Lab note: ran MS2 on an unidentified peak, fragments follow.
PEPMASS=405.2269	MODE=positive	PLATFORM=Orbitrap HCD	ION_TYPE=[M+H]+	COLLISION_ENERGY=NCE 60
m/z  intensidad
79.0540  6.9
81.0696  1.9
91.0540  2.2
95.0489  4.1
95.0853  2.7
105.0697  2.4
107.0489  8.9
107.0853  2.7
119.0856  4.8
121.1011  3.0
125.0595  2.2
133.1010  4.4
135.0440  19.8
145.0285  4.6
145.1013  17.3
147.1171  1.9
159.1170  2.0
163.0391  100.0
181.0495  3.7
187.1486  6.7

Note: [M+H]+ assumed; M = 405.2269 - 1.0073 = 404.2196 Da.
A 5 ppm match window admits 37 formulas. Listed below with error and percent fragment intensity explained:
C23H32O6 -0.7 ppm, 100%
C14H34FN4O6P -0.9 ppm, 52%
C15H35F2N4O2PS +2.4 ppm, 56%
C14H31F3N6O2S +3.7 ppm, 54%
C24H28N4O2 -4.0 ppm, 49%
With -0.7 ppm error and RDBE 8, C23H32O6 fits the fragments better than the alternatives.
Top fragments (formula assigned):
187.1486 C14H19+, loss of C9H14O6
163.0391 C9H7O3+, loss of C14H26O3
145.1013 C11H13+, loss of C12H20O6
145.0285 C9H5O2+, loss of C14H28O4
135.0440 C8H7O2+, loss of C15H26O4
133.1010 C10H13+, loss of C13H20O6
119.0856 C9H11+, loss of C14H22O6
107.0489 C7H7O+, loss of C16H26O5
79.0540 C6H7+, loss of C17H26O6
Candidate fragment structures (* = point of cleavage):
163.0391 *Cc1c(O)cc(CO)c(C=O)c1*
Verdict: CC1CCC2C(C)(C)C(O)C(O)CC2(C)C12Cc1c(O)cc(CO)c(C=O)c1O2 (formula C23H32O6).
What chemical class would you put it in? Organoheterocyclic compounds > Benzofurans
Typical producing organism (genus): Stachybotrys
